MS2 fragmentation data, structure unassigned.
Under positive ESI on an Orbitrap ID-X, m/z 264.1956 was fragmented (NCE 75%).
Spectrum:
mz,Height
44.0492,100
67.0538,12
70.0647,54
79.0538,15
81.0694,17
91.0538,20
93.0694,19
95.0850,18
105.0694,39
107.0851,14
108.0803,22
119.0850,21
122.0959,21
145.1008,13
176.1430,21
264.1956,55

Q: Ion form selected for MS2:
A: [M+H]+
Q: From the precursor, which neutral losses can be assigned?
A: C4H8O2 (C4H8O2) to 176.1430
Q: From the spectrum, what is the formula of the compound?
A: C16H25NO2
Q: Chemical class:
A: Organoheterocyclic compounds > Indoles and derivatives
Q: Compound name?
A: Dendrobine
Q: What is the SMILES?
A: CC(C)C1C2OC(=O)C1C1CCC3CN(C)C2C31C
